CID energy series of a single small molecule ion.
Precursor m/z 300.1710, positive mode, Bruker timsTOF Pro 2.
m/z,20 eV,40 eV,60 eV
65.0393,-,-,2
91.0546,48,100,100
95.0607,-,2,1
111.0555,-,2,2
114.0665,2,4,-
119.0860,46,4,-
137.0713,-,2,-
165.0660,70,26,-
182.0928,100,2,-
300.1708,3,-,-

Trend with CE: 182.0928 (C8H12N3O2+) dominant early, 91.0546 (C7H7+) dominant late.
Q: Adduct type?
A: [M+H]+
Q: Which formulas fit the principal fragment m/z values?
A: 182.0928 C8H12N3O2+; 165.0660 C8H9N2O2+; 119.0860 C9H11+; 91.0546 C7H7+
Q: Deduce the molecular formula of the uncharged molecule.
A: C17H21N3O2
Q: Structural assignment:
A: c1ccccc1C(CC)NC(=O)CCc1nnc(C2CC2)o1
